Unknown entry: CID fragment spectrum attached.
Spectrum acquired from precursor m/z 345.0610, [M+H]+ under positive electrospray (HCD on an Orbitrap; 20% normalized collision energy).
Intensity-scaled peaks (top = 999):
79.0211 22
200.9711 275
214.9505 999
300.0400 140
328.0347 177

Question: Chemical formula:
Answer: C14H18BrFN2O2
Question: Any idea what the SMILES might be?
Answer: Cc1c(Br)cc(F)cc1C(=O)N(CC(N)=O)CC(C)C
